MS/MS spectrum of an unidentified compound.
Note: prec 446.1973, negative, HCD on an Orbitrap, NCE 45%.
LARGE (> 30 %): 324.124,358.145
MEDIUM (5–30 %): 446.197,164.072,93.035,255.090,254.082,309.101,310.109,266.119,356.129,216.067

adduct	[M-H]-
formula	C27H29NO5
smiles	CCOc1ccc(C2C(C(=O)OC)=C(C)NC3=C2C(=O)CC(c2ccc(OC)cc2)C3)cc1
